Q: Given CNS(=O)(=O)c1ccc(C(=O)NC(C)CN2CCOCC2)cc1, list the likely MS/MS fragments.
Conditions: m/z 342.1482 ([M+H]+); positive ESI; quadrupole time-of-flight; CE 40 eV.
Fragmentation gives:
{"peak_list": [[106.065, 2], [121.029, 10], [128.107, 10, "C7H14NO+"], [134.060, 42], [161.084, 5, "C10H11NO+"], [198.023, 100, "C8H8NO3S+"], [200.018, 5], [255.080, 88, "C11H15N2O3S+"], [257.079, 6]]}
CCS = 186.4
